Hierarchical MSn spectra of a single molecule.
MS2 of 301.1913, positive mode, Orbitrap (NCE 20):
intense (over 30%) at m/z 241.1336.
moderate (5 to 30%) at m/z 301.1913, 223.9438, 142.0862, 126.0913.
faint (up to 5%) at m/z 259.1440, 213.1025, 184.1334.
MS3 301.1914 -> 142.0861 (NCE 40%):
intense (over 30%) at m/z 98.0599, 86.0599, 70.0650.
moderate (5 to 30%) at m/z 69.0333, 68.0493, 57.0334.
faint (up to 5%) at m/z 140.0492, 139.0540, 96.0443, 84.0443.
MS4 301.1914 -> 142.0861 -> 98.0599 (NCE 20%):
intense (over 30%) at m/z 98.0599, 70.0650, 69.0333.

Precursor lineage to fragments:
C18H25N2O2+ -(C11H13N)-> C7H12NO2+ -(C2H4O)-> C5H8NO+
Adduct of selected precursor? [M+H]+
So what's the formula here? C18H24N2O2
Q: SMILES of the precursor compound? CC(C)OCCCN1C(=O)CCC1c1c[nH]c2ccccc12
